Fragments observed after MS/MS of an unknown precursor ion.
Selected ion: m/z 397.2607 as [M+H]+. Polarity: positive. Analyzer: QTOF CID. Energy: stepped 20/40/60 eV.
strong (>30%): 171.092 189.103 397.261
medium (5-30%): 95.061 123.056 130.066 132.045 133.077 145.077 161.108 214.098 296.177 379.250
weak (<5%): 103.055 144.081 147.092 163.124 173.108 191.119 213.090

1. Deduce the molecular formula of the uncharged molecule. C23H32N4O2
2. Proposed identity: 3-cyclohexyl-N-{3-[(4-hydroxypiperidin-1-yl)methyl]phenyl}-1-methyl-1H-pyrazole-4-carboxamide
3. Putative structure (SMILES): Cn1cc(C(=O)Nc2cccc(CN3CCC(O)CC3)c2)c(C2CCCCC2)n1
